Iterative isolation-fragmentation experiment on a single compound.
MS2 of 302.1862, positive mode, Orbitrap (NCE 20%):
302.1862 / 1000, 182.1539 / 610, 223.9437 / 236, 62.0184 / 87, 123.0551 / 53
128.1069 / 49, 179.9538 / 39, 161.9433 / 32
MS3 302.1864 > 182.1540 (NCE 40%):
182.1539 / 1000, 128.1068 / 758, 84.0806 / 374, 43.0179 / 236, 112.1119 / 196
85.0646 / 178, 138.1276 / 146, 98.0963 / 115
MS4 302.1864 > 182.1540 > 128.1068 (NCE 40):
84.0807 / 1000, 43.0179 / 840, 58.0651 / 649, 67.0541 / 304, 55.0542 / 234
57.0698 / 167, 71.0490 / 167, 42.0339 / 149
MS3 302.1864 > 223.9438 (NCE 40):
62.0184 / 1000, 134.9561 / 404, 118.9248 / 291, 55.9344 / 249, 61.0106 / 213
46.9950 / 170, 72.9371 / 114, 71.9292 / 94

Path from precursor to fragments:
C17H24N3O2+ -(C6H4N2O)-> C11H20NO+ -(C4H6)-> C7H14NO+
Question: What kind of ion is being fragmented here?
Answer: [M+H]+
Question: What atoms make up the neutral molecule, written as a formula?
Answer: C17H23N3O2
Question: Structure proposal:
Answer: N#Cc1ccnc(OCC2CCCN(CC3CCCO3)C2)c1
Question: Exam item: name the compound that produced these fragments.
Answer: 2-({1-[(oxolan-2-yl)methyl]piperidin-3-yl}methoxy)pyridine-4-carbonitrile
